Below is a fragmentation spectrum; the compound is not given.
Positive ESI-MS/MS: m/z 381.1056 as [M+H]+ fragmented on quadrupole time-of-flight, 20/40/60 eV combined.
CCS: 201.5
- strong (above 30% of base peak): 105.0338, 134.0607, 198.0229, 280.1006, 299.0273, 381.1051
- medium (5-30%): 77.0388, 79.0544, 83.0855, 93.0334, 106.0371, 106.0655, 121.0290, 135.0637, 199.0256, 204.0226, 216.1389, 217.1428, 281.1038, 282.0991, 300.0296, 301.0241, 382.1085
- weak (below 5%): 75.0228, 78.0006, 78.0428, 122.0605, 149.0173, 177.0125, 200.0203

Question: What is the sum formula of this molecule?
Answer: C16H20N4O3S2
Question: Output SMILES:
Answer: CN(C1CCCCC1)S(=O)(=O)c1ccc(C(=O)Nc2nncs2)cc1
